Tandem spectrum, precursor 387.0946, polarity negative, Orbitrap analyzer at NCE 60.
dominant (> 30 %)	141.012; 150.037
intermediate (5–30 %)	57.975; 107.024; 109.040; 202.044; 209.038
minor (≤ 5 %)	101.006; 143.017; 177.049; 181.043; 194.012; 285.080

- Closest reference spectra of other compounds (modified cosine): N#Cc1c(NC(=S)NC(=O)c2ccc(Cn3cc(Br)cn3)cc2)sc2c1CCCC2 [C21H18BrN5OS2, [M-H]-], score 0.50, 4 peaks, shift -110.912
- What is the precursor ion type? [M-H]-
- From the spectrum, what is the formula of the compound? C18H20N4O2S2
- Write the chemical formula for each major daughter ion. 209.038 C9H9N2O2S-, 150.037 C8H8NS-, 141.012 C5H5N2OS-, 109.040 C5H5N2O-, 107.024 C5H3N2O-
- Elucidated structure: CCC(Sc1nc(=O)cc(C)[nH]1)C(=O)Nc1sc2c(c1C#N)CCCC2
